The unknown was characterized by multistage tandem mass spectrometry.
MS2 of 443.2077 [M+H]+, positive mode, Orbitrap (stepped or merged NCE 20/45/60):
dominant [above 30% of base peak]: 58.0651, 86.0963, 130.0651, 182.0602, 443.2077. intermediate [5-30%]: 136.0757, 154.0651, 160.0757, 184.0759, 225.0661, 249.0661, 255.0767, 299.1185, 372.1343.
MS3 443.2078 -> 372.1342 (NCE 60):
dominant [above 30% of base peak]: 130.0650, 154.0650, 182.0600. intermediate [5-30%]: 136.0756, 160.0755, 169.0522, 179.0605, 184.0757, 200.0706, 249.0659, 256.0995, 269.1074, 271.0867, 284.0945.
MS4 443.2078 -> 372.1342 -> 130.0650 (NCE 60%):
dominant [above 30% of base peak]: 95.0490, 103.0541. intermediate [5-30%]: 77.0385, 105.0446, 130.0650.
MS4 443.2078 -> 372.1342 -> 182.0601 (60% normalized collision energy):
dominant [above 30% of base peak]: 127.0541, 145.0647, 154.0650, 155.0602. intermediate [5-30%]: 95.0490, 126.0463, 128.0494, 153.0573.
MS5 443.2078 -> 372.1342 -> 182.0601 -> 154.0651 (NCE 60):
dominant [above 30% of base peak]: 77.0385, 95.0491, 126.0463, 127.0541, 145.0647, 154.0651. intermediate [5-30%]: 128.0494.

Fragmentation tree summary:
C26H27N4O3+ -(C4H9N)-> C22H18N3O3+ -(C13H10N2O3)-> C9H8N+
Formula: C26H26N4O3
Class: Indoles and derivatives / N-alkylindoles
Name: 3-[1-[3-(Dimethylamino)propyl]-5-methoxy-1H-indol-3-yl]-4-(1H-indol-3-yl)-1H-pyrrole-2,5-dione
Smiles: COc1ccc2c(c1)c(C1=C(c3c[nH]c4ccccc34)C(=O)NC1=O)cn2CCCN(C)C
